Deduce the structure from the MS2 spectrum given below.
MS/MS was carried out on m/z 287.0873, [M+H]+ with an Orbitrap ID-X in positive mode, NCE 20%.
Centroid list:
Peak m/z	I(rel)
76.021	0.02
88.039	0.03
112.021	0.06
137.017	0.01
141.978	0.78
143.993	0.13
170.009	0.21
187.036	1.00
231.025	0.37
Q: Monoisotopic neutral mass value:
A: 286.0810
Q: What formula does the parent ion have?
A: C12H19N2O2S2+
Q: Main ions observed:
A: 231.025 C8H11N2O2S2+; 187.036 C7H11N2S2+; 141.978 C5H4NS2+
Q: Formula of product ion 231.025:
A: C8H11N2O2S2+
Q: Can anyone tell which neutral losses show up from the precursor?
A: C4H8 (butene) to 231.025; C5H8O2 (C5H8O2 (Boc group as isobutene + CO2)) to 187.036
Q: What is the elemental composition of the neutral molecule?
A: C12H18N2O2S2
Q: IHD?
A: 5
Q: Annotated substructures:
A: carbamate; pyridine
Q: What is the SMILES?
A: CC(C)(C)OC(=O)NCCSSc1ccccn1
